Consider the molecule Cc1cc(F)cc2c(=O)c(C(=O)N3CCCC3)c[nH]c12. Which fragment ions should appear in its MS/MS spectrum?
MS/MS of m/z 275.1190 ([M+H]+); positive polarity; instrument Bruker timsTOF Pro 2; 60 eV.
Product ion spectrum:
72.082; I=39 = C4H10N+ | 75.024; I=115 | 95.030; I=38 | 101.040; I=723 | 109.045; I=36 = C7H6F+ | 121.046; I=188 | 122.043; I=42 | 128.051; I=187 | 129.045; I=47 | 133.045; I=60 | 146.041; I=100 = C9H5FN+ | 147.048; I=30 = C9H6FN+ | 148.057; I=999 = C9H7FN+ | 160.056; I=196 = C10H7FN+ | 176.052; I=226 = C10H7FNO+ | 204.046; I=128 = C11H7FNO2+
